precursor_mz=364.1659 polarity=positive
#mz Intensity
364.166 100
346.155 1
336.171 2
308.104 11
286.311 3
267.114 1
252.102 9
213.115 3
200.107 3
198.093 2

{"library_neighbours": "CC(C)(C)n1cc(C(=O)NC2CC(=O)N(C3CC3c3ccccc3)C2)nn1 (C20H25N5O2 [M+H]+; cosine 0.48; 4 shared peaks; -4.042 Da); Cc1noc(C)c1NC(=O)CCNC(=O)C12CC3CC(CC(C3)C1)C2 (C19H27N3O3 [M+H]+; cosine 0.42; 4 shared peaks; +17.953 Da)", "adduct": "[M+H]+", "formula": "C21H21N3O3", "smiles": "CC1(C)C=CN2C(=O)C3=CCCN3C(=O)C2CC12Nc1ccccc1C2=O", "name": "Austamide", "main_family": "Trichocomaceae", "instrument": "Orbitrap ID-X", "collision_energy": "NCE 20%"}
